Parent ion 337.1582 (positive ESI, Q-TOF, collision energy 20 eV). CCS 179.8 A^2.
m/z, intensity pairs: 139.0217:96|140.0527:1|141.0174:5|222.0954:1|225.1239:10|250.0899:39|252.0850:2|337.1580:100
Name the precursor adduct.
[M+H]+
Top-ranked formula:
C17H24N2O3S
Which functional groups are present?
amide; piperidine; morpholine; thiophene
Structural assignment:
Cc1cc(C(=O)N2CCCC(C(=O)N3CCOCC3)C2)c(C)s1
